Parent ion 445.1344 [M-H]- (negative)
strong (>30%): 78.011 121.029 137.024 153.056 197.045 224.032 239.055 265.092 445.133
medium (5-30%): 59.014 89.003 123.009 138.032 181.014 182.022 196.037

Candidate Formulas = C19H26O12 (-1.7 ppm), C21H20F2N4O5 (+3.4 ppm), C19H28ClF4O3P (+3.6 ppm); 137 CHNOPSFCl formulas within 5 ppm
Formula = C19H26O12
Fragments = 265.092 C10H17O8-; 153.056 C8H9O3-; 121.029 C7H5O2-
Class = Hydrolyzable tannins
Smiles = COc1cc(C(=O)OCC2OC(OC(C)(C)C(=O)O)C(O)C(O)C2O)cc(OC)c1O
Instrument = Orbitrap ID-X, MSn scans merged into one pseudo-MS2
Collision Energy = stepped or merged NCE 20/30/40/60
